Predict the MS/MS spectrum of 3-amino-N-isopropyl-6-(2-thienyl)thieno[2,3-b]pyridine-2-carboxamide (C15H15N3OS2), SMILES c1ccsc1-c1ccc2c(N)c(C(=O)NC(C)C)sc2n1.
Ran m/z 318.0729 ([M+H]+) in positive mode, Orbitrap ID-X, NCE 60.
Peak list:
MZ	Relative
160.0216	21
187.0324	150
198.0245	28
203.9936	399
206.0094	68
228.9889	37
231.0046	999
233.0203	70
258.9993	242
